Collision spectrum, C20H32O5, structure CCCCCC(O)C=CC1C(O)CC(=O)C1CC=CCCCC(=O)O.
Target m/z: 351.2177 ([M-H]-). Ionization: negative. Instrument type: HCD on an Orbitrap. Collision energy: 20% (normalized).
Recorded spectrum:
S, above 30% of base peak | 271.2058 [C19H27O-] / 315.1951 [C20H27O3-] / 333.2056 [C20H29O4-] / 189.1282 [C13H17O-]
M, 5-30% | 233.1177 [C14H17O3-] / 175.1126 [C12H15O-]
W, below 5% | 235.1332 [C14H19O3-] / 207.1021 [C12H15O3-]
